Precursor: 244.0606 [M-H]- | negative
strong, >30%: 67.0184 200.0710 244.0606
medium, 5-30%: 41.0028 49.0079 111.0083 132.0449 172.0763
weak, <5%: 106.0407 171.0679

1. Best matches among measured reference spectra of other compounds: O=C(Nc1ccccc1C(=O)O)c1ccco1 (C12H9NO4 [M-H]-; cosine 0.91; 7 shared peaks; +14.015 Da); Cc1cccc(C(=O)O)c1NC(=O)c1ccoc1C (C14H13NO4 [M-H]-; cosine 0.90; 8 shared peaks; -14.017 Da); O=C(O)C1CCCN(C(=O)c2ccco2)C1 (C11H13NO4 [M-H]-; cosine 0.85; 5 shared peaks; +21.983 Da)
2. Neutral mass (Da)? 245.0688
3. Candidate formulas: C8H11F4NO3 (+1.5 ppm), C14H12FNS (+1.7 ppm), C13H11NO4 (-3.8 ppm), C6H16FN3O2S2 (+4.4 ppm), C5H13ClFN5O3 (-5.0 ppm); 8 CHNOPSFCl formulas within 5 ppm
4. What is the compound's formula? C13H11NO4
5. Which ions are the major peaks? 200.0710 C12H10NO2-; 67.0184 C4H3O-; 49.0079 C4H-
6. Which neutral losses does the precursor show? CO2 (carbon dioxide) to 200.0710
7. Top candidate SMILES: Cc1cccc(C(=O)O)c1NC(=O)c1ccco1
8. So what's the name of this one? 2-(furan-2-amido)-3-methylbenzoic acid
9. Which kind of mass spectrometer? Orbitrap ID-X
10. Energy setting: NCE 20/30/60 merged
